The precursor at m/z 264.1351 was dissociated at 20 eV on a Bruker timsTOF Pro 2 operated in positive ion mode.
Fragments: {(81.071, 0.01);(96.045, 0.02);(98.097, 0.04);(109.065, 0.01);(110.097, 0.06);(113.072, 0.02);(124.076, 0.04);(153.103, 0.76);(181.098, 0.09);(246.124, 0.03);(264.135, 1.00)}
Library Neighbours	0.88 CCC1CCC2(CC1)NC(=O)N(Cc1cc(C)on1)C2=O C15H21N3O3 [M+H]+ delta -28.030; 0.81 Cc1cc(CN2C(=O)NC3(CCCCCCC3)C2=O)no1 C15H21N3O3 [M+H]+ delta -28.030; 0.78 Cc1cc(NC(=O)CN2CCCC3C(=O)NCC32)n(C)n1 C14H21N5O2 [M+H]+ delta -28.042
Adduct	[M+H]+
Candidate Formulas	C10H18FN3O4 (-1.2 ppm), C13H17N3O3 (+3.2 ppm), C7H18N7O2P (+7.1 ppm); 12 CHNOPSFCl formulas within 10 ppm
Formula	C13H17N3O3
Fragments	181.098 C9H13N2O2+; 153.103 C8H13N2O+; 124.076 C7H10NO+; 110.097 C7H12N+; 98.097 C6H12N+
Smiles	Cc1cc(CN2C(=O)NC3(CCCCC3)C2=O)no1
